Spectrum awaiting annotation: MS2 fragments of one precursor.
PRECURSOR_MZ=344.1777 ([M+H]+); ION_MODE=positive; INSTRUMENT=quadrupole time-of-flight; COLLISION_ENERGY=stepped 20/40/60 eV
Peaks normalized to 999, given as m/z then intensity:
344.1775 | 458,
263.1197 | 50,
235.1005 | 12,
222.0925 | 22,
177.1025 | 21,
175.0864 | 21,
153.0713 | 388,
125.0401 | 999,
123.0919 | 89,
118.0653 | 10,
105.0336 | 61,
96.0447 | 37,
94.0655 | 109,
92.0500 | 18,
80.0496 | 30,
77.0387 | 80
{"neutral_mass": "343.1696", "precursor_ion": "C19H23FN3O2+", "fragments": "153.0713 C9H10FO+; 125.0401 C7H6FO+; 123.0919 C7H11N2+; 94.0655 C6H8N+; 77.0387 C6H5+", "diagnostic_ions": "77.0387 = phenyl", "formula": "C19H22FN3O2", "rdbe": "10", "groups": "lactam, secondary amine, benzene ring, pyridine, aryl fluoride", "smiles": "CCOc1ccc(CNC2CC(=O)N(C)C2c2cccnc2)cc1F"}
